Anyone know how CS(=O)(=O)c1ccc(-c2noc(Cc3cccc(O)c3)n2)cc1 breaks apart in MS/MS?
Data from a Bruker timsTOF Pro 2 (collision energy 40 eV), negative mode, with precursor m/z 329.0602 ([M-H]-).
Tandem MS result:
Dominant, > 30 % | 120.0458,207.0691
Intermediate, 5–30 % | 93.0353,118.0303,158.0588,185.0473,206.0611,223.0640,250.0768
Minor, ≤ 5 % | 116.0386,148.0394,222.0549,249.0680
Collision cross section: 180.1
